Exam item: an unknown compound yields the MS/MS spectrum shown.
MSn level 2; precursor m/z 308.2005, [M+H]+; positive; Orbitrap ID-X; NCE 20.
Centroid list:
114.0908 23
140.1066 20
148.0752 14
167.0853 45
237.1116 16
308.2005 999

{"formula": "C21H25NO", "name": "benztropine", "smiles": "CN1C2CCC1CC(OC(c1ccccc1)c1ccccc1)C2"}
